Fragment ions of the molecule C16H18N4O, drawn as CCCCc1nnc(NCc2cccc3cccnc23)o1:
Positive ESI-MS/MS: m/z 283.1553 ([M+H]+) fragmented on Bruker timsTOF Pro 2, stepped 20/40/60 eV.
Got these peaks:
- Large (above 30% of base peak): 142.0664
- Medium (5-30%): 115.0552; 141.0583; 283.1564
- Small (below 5%): 116.0514; 185.0719
CCS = 168.2
